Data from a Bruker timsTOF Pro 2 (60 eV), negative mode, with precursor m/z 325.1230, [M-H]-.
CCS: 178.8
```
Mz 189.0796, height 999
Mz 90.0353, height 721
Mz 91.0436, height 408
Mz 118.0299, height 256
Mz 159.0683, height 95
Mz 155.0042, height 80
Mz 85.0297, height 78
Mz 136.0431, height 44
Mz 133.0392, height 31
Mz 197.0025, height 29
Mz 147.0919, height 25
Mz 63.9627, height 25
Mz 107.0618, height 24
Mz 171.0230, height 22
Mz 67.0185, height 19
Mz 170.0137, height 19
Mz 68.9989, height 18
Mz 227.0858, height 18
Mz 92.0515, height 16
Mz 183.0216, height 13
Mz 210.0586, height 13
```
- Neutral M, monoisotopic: 326.1300
- Identify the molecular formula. C15H22N2O4S
- Give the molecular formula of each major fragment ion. 189.0796 C11H11NO2-, 91.0436 C6H5N-, 90.0353 C6H4N-
- Calc. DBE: 6
- Translate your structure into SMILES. S(=O)(=O)(NC(C)(C)C)c1cccc(NC(=O)C2CCOC2)c1
